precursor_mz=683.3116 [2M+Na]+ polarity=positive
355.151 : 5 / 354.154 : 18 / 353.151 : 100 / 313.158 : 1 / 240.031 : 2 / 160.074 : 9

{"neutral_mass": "330.1613", "formula": "C15H26N2O4S", "smiles": "CCC1CCN(S(=O)(=O)N2CC(C(=O)O)C(C3CC3)C2)CC1", "instrument": "Bruker timsTOF Pro 2", "collision_energy": "60 eV", "ccs": "262.4"}
